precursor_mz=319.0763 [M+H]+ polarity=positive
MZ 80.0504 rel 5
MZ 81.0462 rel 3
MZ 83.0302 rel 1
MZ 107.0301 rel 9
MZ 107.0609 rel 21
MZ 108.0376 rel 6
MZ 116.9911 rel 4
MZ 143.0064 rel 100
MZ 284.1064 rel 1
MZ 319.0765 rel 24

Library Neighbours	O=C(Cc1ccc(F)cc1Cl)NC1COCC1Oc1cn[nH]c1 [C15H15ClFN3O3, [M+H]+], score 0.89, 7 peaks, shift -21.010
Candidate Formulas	C15H12ClFN4O (+2.1 ppm), C14H12FN4O2P (+2.6 ppm), C15H11F5O2 (+3.5 ppm), C12H22Cl2FO2P (-8.9 ppm); 80 CHNOPSFCl formulas within 10 ppm
Formula	C15H12ClFN4O
Fragments	143.0064 C7H5ClF+; 107.0609 C6H7N2+; 107.0301 C7H4F+
Smiles	Fc1ccc(Cc2noc(C3(n4cccn4)CC3)n2)cc1Cl
Instrument	Bruker timsTOF Pro 2
Collision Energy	stepped 20/40/60 eV
Ccs	170.3
